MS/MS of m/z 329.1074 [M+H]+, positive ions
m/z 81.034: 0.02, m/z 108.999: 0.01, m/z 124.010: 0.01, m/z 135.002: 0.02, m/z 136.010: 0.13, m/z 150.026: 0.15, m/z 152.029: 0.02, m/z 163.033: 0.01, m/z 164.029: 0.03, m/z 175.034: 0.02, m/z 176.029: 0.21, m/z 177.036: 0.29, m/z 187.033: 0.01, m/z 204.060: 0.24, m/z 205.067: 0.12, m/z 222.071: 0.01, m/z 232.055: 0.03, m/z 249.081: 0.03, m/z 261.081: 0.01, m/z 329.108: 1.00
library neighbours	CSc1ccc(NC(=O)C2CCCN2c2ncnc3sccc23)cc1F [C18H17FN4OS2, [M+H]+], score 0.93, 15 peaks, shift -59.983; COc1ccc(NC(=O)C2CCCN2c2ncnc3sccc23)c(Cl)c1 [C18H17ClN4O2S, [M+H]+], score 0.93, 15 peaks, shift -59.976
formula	C16H16N4O2S
precursor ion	C16H17N4O2S+
smiles	O=C(NCc1ccco1)C1CCCN1c1ncnc2ccsc12
name	N-[(furan-2-yl)methyl]-1-{thieno[3,2-d]pyrimidin-4-yl}pyrrolidine-2-carboxamide
instrument	Bruker timsTOF Pro 2
collision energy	20/40/60 eV combined
ccs	173.3
